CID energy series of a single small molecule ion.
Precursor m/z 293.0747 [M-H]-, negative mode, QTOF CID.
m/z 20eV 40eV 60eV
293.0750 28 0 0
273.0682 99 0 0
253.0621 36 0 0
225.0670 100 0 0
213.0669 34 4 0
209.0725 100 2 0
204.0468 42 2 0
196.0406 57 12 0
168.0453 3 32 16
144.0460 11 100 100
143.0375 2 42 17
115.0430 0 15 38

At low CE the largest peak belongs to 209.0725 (C13H9N2O-); by high CE, 144.0460 (C9H6NO-) is largest.
What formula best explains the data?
C14H12F2N2O3
What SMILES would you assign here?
O=C(c1cc(=O)c2ccccc2[nH]1)N1CC(O)(C(F)F)C1
